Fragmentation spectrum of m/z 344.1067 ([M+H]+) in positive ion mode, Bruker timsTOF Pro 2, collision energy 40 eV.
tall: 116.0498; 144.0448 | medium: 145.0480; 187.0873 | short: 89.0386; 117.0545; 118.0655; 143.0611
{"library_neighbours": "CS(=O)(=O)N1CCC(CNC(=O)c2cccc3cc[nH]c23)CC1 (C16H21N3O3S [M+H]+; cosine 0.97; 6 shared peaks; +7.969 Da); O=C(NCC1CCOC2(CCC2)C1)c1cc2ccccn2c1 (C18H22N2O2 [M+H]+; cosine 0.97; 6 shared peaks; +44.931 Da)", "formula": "C17H17N3O3S", "fragments": "187.0873 C11H11N2O+, 144.0448 C9H6NO+, 116.0498 C8H6N+", "smiles": "O=C(NCCS(=O)(=O)Nc1ccccc1)c1cc2ccccn2c1", "name": "N-[2-(phenylsulfamoyl)ethyl]indolizine-2-carboxamide"}
